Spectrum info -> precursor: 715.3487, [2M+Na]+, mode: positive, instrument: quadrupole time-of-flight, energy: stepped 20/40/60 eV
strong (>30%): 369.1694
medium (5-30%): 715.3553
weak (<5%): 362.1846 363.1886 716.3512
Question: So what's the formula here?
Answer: C21H22N4O
Question: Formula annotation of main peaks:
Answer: 369.1694 C21H22N4NaO+
